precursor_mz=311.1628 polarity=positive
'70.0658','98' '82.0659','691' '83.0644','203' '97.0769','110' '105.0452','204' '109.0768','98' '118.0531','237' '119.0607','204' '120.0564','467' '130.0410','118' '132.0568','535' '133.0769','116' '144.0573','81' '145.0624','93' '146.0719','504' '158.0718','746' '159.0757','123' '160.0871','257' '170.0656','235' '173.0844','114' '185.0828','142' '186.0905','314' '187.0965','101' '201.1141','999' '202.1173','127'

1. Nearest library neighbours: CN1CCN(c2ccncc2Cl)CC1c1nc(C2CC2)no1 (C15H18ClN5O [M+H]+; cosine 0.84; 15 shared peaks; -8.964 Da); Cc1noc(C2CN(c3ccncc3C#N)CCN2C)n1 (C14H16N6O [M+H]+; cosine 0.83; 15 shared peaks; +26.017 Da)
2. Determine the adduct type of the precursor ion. [M+H]+
3. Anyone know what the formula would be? C16H18N6O
4. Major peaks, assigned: 201.1141 C11H13N4+; 160.0871 C9H10N3+; 158.0718 C9H8N3+; 146.0719 C8H8N3+; 132.0568 C7H6N3+; 120.0564 C6H6N3+; 118.0531 C7H6N2+; 82.0659 C5H8N+
5. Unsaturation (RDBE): 11
6. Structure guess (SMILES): CN1CCN(c2ccncc2C#N)CC1c1nc(C2CC2)no1
7. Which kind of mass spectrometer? Bruker timsTOF Pro 2
8. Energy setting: 40 eV
9. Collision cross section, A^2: 174.1
